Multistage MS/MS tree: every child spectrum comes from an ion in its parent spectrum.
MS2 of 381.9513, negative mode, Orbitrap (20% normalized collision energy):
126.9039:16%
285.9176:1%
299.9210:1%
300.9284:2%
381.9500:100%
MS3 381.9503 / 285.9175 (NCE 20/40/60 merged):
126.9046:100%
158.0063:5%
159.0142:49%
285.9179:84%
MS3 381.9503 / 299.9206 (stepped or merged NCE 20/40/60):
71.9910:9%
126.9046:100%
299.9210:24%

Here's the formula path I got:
C13H9IN3OS-, minus C4H4N2O gives C9H5INS-
C13H9IN3OS-, minus C4H4NO gives C9H5IN2S-
{"adduct": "[M-H]-", "formula": "C13H10IN3OS", "smiles": "CC1=NN(c2nc(-c3ccc(I)cc3)cs2)C(=O)C1", "name": "2-[4-(4-Iodo-phenyl)-thiazol-2-yl]-5-methyl-2,4-dihydro-pyrazol-3-one"}
